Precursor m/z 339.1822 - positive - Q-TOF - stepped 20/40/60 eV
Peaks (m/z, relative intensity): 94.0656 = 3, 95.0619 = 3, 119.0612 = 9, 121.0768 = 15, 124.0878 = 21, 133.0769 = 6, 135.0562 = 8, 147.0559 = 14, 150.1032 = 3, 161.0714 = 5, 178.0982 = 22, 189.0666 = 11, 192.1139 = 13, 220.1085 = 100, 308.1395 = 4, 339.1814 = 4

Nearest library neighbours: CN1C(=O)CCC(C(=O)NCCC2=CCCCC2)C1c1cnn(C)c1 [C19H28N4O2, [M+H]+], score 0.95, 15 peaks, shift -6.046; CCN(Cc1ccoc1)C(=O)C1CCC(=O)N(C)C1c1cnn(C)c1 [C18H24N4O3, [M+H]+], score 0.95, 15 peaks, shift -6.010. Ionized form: [M+H]+. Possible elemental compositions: C19H22N4O2 (+1.9 ppm), C14H23ClN8 (+4.4 ppm), C12H27FN6S2 (+7.9 ppm), C17H21F3N4 (+9.1 ppm); 39 CHNOPSFCl formulas within 10 ppm. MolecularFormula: C19H22N4O2. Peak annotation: 220.1085 C11H14N3O2+; 178.0982 C9H12N3O+; 147.0559 C8H7N2O+; 124.0878 C6H10N3+; 121.0768 C7H9N2+. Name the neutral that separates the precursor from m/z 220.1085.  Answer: C8H9N. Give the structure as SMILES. CN1C(=O)CCC(C(=O)N2Cc3ccccc3C2)C1c1cnn(C)c1.
